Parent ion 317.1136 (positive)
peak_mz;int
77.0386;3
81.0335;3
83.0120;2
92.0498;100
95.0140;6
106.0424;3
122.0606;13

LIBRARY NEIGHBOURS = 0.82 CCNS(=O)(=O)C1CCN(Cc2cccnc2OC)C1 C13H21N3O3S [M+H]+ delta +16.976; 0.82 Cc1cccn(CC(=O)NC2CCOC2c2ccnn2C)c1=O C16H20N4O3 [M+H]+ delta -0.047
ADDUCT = [M+H]+
FORMULA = C16H16N2O5
FRAGMENTS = 122.0606 C7H8NO+, 95.0140 C5H3O2+, 92.0498 C6H6N+
SMILES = COc1cc(C)cnc1C(=O)N1CCc2occc2C1C(=O)O
INSTRUMENT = Bruker timsTOF Pro 2
COLLISION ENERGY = 60 eV
CCS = 170.1
